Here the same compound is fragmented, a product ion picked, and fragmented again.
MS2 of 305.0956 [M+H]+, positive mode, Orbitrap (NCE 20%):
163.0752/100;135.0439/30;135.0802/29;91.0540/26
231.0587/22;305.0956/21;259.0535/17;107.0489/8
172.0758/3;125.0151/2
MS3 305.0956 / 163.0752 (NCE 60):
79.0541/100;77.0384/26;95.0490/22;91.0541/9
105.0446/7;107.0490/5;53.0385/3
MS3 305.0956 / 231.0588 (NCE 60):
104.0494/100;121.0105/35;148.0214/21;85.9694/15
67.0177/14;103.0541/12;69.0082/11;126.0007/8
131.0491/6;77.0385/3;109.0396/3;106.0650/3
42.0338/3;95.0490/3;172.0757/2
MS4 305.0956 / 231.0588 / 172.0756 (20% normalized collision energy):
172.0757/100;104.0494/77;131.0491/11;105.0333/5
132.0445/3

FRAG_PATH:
C15H17N2O3S+, minus C5H6N2OS gives C10H11O2+
C15H17N2O3S+, minus C3H6O2 gives C12H11N2OS+, minus CHNS gives C11H10NO+
{"formula": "C15H16N2O3S", "smiles": "CCOC(=O)C(Sc1nc(=O)cc(C)[nH]1)c1ccccc1", "name": "ETHYL 2-[(4-HYDROXY-6-METHYLPYRIMIDIN-2-YL)SULFANYL]-2-PHENYLACETATE"}
